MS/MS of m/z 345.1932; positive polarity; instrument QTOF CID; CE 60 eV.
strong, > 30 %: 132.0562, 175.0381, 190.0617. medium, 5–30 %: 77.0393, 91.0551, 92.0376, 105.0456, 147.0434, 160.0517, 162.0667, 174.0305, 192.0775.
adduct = [M+H]+
formula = C18H24N4O3
smiles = CCOC1CC2(CCN(C(=O)c3cnc4c(cnn4C)c3OC)C2)C1
